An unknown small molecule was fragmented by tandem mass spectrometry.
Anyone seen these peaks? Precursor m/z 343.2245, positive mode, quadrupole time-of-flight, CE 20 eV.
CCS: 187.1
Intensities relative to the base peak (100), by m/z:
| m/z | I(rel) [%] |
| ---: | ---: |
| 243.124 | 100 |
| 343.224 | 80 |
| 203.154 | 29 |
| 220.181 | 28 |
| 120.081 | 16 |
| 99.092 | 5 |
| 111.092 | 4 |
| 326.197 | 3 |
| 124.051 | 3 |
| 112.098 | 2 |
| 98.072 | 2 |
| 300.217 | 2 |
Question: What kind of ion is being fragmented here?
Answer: [M+H]+
Question: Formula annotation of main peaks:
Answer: 243.124 C13H15N4O+, 220.181 C13H22N3+, 203.154 C13H19N2+, 120.081 C8H10N+, 111.092 C6H11N2+, 99.092 C5H11N2+
Question: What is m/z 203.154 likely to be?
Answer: C13H19N2+
Question: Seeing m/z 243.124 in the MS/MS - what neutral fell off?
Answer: C5H12N2
Question: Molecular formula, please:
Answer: C18H26N6O
Question: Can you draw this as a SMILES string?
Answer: CN1CCN(Cc2ccc(CNC(=O)Nc3ccn(C)n3)cc2)CC1
